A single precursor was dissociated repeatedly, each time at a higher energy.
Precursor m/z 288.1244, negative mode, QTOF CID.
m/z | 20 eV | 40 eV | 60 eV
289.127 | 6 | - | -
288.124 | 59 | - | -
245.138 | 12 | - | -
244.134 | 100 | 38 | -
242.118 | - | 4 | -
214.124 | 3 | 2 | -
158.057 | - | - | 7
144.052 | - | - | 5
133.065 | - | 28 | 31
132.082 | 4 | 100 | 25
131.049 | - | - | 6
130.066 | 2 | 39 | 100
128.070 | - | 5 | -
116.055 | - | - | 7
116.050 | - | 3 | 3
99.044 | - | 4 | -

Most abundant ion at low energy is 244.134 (C15H18NO2-); at high energy it is 130.066 (C9H8N-).
ADDUCT: [M-H]-
FRAGMENTS: 244.134 C15H18NO2-, 133.065 C9H9O-, 132.082 C9H10N-, 130.066 C9H8N-
FORMULA: C16H19NO4
SMILES: O=C(O)c1cccc2c1CCN(C(=O)C1CCCOC1)C2
